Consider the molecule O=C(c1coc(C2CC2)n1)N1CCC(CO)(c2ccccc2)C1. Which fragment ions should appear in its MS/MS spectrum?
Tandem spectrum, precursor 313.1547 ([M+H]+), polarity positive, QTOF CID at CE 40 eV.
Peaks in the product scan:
dominant, > 30 %	136.0398 [C7H6NO2+]
intermediate, 5–30 %	128.0627 [C10H8+] 108.0450 [C6H6NO+] 91.0549 [C7H7+] 80.0502 [C5H6N+]
minor, ≤ 5 %	159.1044 [C11H13N+] 154.0505 143.0858 [C11H11+] 78.0345 [C5H4N+]
